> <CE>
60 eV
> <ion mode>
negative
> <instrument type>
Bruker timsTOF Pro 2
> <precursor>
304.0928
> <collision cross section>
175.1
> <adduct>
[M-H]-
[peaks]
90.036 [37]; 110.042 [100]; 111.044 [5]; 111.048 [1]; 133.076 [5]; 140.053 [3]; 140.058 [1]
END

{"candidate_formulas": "C15H16FN3OS (+0.9 ppm), C14H18ClF2NO2 (+2.2 ppm), C10H11N9O3 (+5.2 ppm), C15H19N3S2 (-6.4 ppm); 45 CHNOPSFCl formulas within 10 ppm", "formula": "C15H16FN3OS", "fragments": "110.042 C6H5FN-", "smiles": "CC1CCc2nc(NC(=O)Nc3ccccc3F)sc2C1"}
